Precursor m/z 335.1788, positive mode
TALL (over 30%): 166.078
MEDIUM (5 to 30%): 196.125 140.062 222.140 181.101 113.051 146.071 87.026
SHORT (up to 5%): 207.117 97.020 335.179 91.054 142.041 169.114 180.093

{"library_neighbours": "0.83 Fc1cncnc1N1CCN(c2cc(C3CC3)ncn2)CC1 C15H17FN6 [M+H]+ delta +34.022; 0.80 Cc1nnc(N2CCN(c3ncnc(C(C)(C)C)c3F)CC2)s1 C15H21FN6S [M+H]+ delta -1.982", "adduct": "[M+H]+", "candidate_formulas": "C16H20F2N6 (-0.7 ppm), C18H23F5 (-1.4 ppm), C13H26F4N2OS (+4.0 ppm), C11H23FN8OS (+4.7 ppm); 19 CHNOPSFCl formulas within 5 ppm", "formula": "C16H20F2N6", "fragments": "222.140 C12H17FN3+; 196.125 C10H15FN3+; 166.078 C8H9FN3+; 146.071 C8H8N3+; 140.062 C6H7FN3+", "smiles": "CC(C)(C)c1ncnc(N2CCN(c3ncncc3F)CC2)c1F", "instrument": "Orbitrap ID-X", "collision_energy": "NCE 60%"}
